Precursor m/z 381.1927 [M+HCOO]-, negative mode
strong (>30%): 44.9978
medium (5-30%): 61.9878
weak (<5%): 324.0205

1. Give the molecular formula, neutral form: C20H24N4O
2. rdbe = 11
3. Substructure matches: amide, benzene ring, piperidine
4. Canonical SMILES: N1(c2ccc(-c3ccccc3C)nn2)CCC(C(=O)NC2CC2)CC1
5. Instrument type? Orbitrap ID-X
6. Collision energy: merged NCE 15/20/60
